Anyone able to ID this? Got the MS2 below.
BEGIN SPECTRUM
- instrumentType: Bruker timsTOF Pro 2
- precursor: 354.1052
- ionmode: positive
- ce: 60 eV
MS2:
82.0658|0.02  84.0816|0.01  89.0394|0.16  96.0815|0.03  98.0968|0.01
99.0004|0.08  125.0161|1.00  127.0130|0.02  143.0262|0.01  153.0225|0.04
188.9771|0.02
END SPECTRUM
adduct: [M+H]+
formula: C16H20ClN3O2S
smiles: Cc1ccc(S(=O)(=O)N2CCC(Cn3cccn3)CC2)cc1Cl
